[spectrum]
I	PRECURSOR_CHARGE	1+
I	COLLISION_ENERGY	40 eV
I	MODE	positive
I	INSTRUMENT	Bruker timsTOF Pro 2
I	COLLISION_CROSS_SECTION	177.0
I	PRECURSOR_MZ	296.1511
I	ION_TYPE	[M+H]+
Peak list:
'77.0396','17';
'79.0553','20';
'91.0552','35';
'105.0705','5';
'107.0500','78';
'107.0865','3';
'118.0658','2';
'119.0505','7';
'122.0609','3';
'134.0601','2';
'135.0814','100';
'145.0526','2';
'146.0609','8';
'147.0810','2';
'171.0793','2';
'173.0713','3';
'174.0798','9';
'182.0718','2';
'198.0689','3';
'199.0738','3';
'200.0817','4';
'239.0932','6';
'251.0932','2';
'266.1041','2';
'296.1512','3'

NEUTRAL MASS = 295.1433
PRECURSOR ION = C16H18N5O+
FRAGMENTS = 135.0814 C9H11O+; 107.0500 C7H7O+; 91.0552 C7H7+; 79.0553 C6H7+; 77.0396 C6H5+
DIAGNOSTIC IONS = 91.0552 = benzyl/tropylium, 77.0396 = phenyl
FORMULA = C16H17N5O
RDBE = 11
GROUPS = aniline nitrogen; benzene ring; pyrazole
SMILES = c1cc(CNc2cncc(-n3cccn3)n2)cc(OCC)c1
